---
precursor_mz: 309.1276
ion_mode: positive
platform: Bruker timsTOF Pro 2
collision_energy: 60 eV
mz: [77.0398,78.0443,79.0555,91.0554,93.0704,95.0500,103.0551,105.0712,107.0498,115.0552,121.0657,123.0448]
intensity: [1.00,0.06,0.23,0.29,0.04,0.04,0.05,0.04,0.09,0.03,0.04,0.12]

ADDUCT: [M+H]+
NEUTRAL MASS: 308.1195
PRECURSOR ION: C15H21N2O3S+
FRAGMENTS: 121.0657 C8H9O+, 107.0498 C7H7O+, 105.0712 C8H9+, 103.0551 C8H7+, 93.0704 C7H9+, 91.0554 C7H7+, 79.0555 C6H7+, 77.0398 C6H5+
DIAGNOSTIC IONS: 77.0398 = phenyl
FORMULA: C15H20N2O3S
RDBE: 7
GROUPS: benzene ring, pyrazole
SMILES: CCCOc1ccc(S(=O)(=O)n2nc(C)cc2C)cc1C
